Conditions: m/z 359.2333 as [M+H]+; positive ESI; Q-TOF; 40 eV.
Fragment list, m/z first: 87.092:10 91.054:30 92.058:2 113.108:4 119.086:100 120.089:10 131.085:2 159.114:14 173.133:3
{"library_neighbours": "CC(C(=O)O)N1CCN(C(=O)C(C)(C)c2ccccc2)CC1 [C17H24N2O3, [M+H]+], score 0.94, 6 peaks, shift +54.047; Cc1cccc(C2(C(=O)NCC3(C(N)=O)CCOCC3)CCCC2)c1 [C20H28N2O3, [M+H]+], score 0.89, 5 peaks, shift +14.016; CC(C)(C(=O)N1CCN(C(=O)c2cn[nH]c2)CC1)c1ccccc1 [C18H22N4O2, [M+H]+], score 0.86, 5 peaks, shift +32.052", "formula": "C21H30N2O3", "fragments": "159.114 C7H15N2O2+, 119.086 C9H11+, 113.108 C6H13N2+, 87.092 C4H11N2+", "smiles": "CC(OCC1CC1)C(=O)N1CCN(C(=O)C(C)(C)c2ccccc2)CC1"}
